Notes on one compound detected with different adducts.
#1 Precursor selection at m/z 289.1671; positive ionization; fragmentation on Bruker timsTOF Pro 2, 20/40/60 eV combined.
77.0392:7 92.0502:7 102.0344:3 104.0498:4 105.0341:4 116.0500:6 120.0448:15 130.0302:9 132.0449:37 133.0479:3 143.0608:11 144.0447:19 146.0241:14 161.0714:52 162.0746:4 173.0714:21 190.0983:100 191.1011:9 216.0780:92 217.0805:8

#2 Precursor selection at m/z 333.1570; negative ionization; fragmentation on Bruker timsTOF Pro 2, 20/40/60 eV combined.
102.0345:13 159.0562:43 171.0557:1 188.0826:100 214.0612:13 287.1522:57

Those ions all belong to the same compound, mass 288.1598 from 289.1671 as [M+H]+, 288.1588 from 333.1570 as [M+HCOO]-.
Question: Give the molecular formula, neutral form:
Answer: C15H20N4O2
Question: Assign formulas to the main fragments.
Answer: from the [M+HCOO]- precursor, 287.1522 C15H19N4O2-, 214.0612 C11H8N3O2-, 188.0826 C10H10N3O-, 159.0562 C9H7N2O-
Question: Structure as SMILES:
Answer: Cn1c(CNC(=O)NC(C)(C)C)nc2ccccc2c1=O
